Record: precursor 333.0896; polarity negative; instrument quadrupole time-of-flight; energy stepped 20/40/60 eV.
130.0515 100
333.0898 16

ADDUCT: [M-H]-
FORMULA: C16H15FN2O5
FRAGMENTS: 130.0515 C5H8NO3-
SMILES: O=C(O)C1CN(C(=O)Cc2coc(-c3ccc(F)cc3)n2)CCO1
